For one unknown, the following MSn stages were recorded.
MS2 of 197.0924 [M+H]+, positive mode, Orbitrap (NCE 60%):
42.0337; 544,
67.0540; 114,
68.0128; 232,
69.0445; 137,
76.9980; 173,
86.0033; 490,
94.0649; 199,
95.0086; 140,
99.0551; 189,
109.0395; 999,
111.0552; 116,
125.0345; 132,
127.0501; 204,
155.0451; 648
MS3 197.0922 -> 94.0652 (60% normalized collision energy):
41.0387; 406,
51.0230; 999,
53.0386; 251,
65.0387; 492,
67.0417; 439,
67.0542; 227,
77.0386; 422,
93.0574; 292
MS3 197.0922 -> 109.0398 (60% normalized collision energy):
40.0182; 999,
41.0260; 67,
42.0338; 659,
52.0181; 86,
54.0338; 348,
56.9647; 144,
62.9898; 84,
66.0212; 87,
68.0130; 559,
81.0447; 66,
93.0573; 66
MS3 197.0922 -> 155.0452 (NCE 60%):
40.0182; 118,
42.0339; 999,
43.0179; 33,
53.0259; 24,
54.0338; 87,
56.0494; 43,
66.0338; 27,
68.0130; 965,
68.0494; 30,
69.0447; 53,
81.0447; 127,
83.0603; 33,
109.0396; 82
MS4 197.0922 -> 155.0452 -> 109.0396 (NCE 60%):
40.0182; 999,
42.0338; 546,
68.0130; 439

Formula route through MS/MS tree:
C9H13N2O3+ -(C4H8O2)-> C5H5N2O+
C9H13N2O3+ -(C3H6)-> C6H7N2O3+ -(CH2O2)-> C5H5N2O+
{"formula": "C9H12N2O3", "smiles": "Cn1c(C(=O)O)c2n(c1=O)CCCC2"}
